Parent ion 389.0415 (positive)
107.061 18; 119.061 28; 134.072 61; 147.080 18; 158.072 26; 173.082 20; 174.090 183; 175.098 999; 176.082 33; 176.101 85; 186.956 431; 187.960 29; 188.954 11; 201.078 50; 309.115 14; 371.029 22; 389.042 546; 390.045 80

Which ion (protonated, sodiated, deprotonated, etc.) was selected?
[M+H]+
What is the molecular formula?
C17H14BrFN4O
For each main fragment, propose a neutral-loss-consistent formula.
201.078 C10H9N4O+; 186.956 C7H5BrF+; 175.098 C9H11N4+
Structural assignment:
Cc1nc(-c2cccc(NC(=O)Cc3cc(F)ccc3Br)c2)n[nH]1
Which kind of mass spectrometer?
Bruker timsTOF Pro 2
Energy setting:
40 eV
CCS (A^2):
189.1
